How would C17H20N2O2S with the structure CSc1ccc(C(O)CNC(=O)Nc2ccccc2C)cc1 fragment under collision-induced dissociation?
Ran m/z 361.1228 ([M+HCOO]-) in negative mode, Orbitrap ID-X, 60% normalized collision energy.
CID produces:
+++ [over 30%]: 41.9980	44.9977	164.0168	165.0246. ++ [5 to 30%]: 106.0657	109.0112	180.0480. + [up to 5%]: 123.0267.
